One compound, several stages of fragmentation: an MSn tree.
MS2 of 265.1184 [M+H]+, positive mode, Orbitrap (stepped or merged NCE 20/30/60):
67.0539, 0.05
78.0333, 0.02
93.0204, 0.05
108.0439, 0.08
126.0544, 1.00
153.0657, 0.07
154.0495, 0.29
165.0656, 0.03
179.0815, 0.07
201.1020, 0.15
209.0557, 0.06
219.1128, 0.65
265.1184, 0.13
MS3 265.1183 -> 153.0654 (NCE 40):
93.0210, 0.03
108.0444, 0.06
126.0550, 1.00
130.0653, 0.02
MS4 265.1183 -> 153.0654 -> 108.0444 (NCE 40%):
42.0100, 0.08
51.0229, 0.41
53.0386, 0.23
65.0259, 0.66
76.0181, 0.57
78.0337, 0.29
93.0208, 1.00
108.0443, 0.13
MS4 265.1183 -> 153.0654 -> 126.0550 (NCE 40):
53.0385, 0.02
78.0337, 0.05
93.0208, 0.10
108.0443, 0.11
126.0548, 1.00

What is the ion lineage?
C13H17N2O4+ -(C6H8O2)-> C7H9N2O2+ -(CH3NO)-> C6H6NO+
C13H17N2O4+ -(C6H8O2)-> C7H9N2O2+ -(CHN)-> C6H8NO2+
{"formula": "C13H16N2O4", "smiles": "COc1ccnc(C(=O)NC(CC2CC2)C(=O)O)c1"}
